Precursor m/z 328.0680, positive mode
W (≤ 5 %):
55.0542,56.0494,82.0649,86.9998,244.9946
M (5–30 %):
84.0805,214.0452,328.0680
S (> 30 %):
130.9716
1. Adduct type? [M+H]+
2. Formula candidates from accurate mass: C14H15ClFN3OS (-0.4 ppm), C11H18FNO5S2 (-1.0 ppm), C17H14ClN3S (+3.1 ppm); 39 CHNOPSFCl formulas within 5 ppm
3. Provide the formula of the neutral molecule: C14H15ClFN3OS
4. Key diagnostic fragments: 84.0805 = tetrahydropyridinium (piperidine type)
5. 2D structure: c1nc(OC2CCN(Cc3ccc(Cl)s3)CC2)ncc1F
6. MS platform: Orbitrap ID-X
7. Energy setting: NCE 20/30/60 merged
